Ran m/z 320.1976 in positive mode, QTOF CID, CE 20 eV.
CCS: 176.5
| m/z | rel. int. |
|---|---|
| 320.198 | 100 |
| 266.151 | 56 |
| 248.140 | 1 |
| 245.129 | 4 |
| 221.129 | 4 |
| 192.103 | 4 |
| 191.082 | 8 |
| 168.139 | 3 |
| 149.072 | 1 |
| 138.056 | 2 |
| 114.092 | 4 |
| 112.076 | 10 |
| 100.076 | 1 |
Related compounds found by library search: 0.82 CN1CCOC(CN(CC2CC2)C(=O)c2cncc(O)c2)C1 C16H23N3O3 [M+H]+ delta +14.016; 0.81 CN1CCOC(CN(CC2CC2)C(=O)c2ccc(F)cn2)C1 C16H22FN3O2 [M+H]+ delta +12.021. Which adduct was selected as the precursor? [M+H]+. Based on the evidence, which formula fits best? C17H25N3O3. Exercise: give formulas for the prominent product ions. 266.151 C13H20N3O3+; 191.082 C10H11N2O2+; 112.076 C6H10NO+. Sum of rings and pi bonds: 7. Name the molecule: N-(cyclopropylmethyl)-6-hydroxy-4-methyl-N-[(4-methylmorpholin-2-yl)methyl]pyridine-2-carboxamide. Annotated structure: Cc1cc(O)nc(C(=O)N(CC2CC2)CC2CN(C)CCO2)c1.
